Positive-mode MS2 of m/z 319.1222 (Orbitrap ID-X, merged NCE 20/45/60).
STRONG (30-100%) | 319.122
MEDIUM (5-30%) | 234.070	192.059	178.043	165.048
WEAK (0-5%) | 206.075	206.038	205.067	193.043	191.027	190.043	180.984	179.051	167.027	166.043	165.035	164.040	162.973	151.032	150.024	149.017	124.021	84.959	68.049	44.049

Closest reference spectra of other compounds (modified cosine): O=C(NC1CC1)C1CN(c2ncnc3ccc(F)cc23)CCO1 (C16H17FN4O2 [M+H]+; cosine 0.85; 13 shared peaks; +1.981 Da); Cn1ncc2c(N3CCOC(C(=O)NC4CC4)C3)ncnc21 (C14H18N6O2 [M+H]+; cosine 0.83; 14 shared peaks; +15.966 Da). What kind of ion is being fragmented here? [M+H]+. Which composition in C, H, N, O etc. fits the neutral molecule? C15H18N4O2S. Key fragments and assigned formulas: 234.070 C11H12N3OS+; 206.075 C10H12N3S+; 192.059 C9H10N3S+; 190.043 C9H8N3S+; 179.051 C8H9N3S+; 178.043 C8H8N3S+. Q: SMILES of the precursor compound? Cc1csc2c(N3CCOC(C(=O)NC4CC4)C3)ncnc12.
